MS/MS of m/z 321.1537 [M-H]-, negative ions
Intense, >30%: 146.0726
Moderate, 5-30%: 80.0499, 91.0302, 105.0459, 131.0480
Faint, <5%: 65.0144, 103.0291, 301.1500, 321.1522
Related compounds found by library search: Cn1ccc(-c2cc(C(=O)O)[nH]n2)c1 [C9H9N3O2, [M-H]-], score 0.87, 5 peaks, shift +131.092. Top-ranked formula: C16H20F2N4O. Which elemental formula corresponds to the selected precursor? C16H19F2N4O-. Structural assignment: Cn1ccc(-c2cc(C(=O)NC3CCC(C(F)F)CC3)n[nH]2)c1. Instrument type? Bruker timsTOF Pro 2. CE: 40 eV. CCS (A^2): 188.7.
